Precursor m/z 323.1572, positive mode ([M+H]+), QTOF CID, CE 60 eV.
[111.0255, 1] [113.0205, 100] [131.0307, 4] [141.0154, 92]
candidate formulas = C10H20F2N8S (-0.1 ppm), C17H20F2N2O2 (+2.0 ppm), C7H18F4N8O2 (+3.2 ppm), C14H27ClN2O2S (+5.4 ppm), C14H24F2N2O2S (-8.5 ppm); 36 CHNOPSFCl formulas within 10 ppm
formula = C17H20F2N2O2
rdbe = 8
groups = amide; benzene ring; piperidine; aryl fluoride
smiles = C1C(C(=O)NCC2CC2)CCCN1C(=O)c1cc(F)cc(F)c1
